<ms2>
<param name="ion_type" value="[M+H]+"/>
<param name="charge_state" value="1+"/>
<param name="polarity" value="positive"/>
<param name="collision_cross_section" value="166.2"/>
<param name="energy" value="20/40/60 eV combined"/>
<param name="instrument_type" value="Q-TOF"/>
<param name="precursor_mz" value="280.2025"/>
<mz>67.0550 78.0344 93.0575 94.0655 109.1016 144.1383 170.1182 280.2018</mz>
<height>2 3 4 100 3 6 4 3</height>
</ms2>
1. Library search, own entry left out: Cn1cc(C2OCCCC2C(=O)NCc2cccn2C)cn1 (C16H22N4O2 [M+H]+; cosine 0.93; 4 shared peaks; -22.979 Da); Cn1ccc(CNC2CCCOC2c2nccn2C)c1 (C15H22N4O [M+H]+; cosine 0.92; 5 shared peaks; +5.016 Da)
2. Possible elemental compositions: C8H25N9S (-0.5 ppm), C15H25N3O2 (+2.0 ppm), C13H30NO3P (-4.0 ppm), C10H26ClN7 (+5.0 ppm), C8H22FN9O (+7.5 ppm); 7 CHNOPSFCl formulas within 10 ppm
3. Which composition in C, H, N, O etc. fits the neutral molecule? C15H25N3O2
4. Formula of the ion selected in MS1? C15H26N3O2+
5. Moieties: urea
6. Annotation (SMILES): CC(C)C1OCCC1CNC(=O)NCc1ccn(C)c1
7. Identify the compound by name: 1-[(1-methyl-1H-pyrrol-3-yl)methyl]-3-{[(2R,3R)-2-(propan-2-yl)oxolan-3-yl]methyl}urea
